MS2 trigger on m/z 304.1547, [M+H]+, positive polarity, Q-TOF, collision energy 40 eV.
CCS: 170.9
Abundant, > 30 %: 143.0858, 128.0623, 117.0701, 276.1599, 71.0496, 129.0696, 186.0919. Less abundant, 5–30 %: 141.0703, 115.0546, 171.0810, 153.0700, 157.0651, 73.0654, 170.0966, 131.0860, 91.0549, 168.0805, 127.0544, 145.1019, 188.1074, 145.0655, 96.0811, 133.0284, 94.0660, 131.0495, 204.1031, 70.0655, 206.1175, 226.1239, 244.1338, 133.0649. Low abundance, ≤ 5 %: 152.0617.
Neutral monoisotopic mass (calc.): 303.1471. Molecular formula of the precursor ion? C17H22NO4+. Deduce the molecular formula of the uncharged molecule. C17H21NO4. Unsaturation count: 8. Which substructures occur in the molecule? carboxylic acid, amide, methoxy, benzene ring, piperidine. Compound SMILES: COC1(C(=O)N2CCC(c3ccccc3C(=O)O)CC2)CC1.
